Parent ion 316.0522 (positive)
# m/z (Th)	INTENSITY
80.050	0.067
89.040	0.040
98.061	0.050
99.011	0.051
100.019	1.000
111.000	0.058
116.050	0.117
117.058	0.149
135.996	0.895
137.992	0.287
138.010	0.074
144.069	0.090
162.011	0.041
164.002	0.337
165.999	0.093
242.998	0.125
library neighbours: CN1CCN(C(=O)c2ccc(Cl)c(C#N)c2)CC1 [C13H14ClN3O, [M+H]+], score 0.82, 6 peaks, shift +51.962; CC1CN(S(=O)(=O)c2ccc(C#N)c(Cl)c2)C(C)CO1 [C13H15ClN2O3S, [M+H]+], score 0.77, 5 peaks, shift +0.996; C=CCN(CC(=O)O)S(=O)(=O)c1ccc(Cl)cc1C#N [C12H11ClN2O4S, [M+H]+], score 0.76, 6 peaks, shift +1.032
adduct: [M+H]+
candidate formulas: C12H11ClF5NO (0.0 ppm), C6H13ClF3N3O6 (+1.4 ppm), C12H14ClN3O3S (+1.5 ppm), C8H13ClF2N5O2P (-4.5 ppm), C11H11F2N5S2 (+8.0 ppm); 69 CHNOPSFCl formulas within 10 ppm
formula: C12H14ClN3O3S
fragments: 242.998 C9H8ClN2O2S+, 138.010 C7H5ClN+, 100.019 C7H2N+, 98.061 C5H8NO+, 80.050 C5H6N+
smiles: N#Cc1c(Cl)cccc1S(=O)(=O)N1CCOC(CN)C1
instrument: Bruker timsTOF Pro 2
collision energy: 60 eV
ccs: 163.6
